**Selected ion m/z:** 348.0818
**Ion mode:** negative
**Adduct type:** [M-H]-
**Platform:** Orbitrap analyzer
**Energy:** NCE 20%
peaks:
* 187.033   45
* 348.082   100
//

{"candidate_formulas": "C13H21Cl2N5S (-1.1 ppm), C19H15N3O2S (+1.7 ppm), C10H16ClN7O5 (-3.1 ppm), C14H16ClN7S (+4.1 ppm); 50 CHNOPSFCl formulas within 5 ppm", "formula": "C19H15N3O2S", "smiles": "s1c(N(Cc2ccccc2)C(=O)c2ccno2)nc2c(C)cccc12"}
